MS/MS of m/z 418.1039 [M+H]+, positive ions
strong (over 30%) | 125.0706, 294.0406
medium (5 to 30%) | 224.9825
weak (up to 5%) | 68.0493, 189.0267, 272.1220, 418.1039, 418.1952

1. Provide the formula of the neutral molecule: C17H18F3N3O4S
2. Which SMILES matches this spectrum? Cc1cc(C)nc(OC2CCN(S(=O)(=O)c3ccc(OC(F)(F)F)cc3)C2)n1
3. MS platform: Orbitrap ID-X
4. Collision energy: NCE 30
